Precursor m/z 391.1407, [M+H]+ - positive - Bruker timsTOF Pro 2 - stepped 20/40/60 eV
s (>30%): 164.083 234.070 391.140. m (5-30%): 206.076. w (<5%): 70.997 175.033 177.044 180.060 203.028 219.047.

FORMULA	C19H20F2N4OS
SMILES	Cc1nn(C)c(=O)c(-c2nc(CN(C)Cc3c(F)cccc3F)cs2)c1C
